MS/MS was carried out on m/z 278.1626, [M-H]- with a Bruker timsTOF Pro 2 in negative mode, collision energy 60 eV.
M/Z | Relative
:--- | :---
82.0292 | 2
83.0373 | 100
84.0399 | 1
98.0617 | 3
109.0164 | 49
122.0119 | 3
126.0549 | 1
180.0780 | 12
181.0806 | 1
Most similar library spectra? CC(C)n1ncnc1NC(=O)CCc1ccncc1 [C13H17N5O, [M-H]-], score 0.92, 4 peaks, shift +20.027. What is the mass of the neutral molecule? 279.1695. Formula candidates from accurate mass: C13H21N5O2 (+1.3 ppm), C10H22FN5O3 (-2.8 ppm), C13H29NOS2 (+2.9 ppm), C8H22ClN9 (+4.3 ppm); 7 CHNOPSFCl formulas within 10 ppm. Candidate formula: C13H21N5O2. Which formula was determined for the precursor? C13H20N5O2-. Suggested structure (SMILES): CCN1CC(C(=O)Nc2ncnn2C(C)(C)C)CC1=O. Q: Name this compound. N-(1-tert-butyl-1H-1,2,4-triazol-5-yl)-1-ethyl-5-oxopyrrolidine-3-carboxamide.
